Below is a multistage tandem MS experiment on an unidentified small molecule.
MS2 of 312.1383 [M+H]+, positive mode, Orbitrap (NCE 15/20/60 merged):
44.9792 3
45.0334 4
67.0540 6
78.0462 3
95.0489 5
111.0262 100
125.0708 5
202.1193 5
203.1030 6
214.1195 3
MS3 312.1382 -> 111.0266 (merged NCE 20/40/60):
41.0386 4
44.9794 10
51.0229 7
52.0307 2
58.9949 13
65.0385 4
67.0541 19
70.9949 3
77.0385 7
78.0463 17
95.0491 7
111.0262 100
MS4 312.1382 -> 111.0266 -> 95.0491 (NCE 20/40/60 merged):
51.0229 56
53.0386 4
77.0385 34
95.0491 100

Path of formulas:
C14H22N3O3S+ -(C8H15N3O3)-> C6H7S+
Formula: C14H21N3O3S. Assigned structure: COCC(=O)N1CCN(C(=O)NCc2ccc(C)s2)CC1.
